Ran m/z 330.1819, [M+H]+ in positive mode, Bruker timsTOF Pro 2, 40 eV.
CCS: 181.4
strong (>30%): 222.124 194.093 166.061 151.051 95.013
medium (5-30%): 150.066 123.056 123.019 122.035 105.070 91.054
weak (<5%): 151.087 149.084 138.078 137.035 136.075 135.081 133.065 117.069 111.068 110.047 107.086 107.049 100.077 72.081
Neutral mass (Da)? 329.1739. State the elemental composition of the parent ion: C18H24N3O3+. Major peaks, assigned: 222.124 C11H16N3O2+; 194.093 C9H12N3O2+; 166.061 C7H8N3O2+; 151.051 C7H7N2O2+; 150.066 C7H8N3O+; 123.056 C6H7N2O+; 123.019 C5H3N2O2+; 95.013 C5H3O2+. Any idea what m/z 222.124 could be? C11H16N3O2+. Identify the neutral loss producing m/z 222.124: C7H8O. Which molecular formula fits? C18H23N3O3. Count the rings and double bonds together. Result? 9. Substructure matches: amide, benzene ring. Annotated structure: CCN(CCOc1ccccc1C)C(=O)c1ccc(=O)n(CC)n1.
